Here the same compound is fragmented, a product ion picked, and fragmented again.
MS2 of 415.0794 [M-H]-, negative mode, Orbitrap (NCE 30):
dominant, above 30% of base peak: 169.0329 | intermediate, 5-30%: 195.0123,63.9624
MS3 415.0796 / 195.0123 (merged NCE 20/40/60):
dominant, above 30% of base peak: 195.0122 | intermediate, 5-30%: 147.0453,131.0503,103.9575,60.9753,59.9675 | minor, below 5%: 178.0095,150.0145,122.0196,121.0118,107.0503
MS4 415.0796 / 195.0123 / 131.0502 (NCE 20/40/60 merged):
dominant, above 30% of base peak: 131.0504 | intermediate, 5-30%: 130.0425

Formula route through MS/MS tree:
C20H19N2O4S2-, minus C11H12N2OS gives C9H7O3S-
1. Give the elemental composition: C20H20N2O4S2
2. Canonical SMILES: COc1ccc(-c2nc(NC(=O)CS(=O)(=O)c3ccc(C)cc3)sc2C)cc1
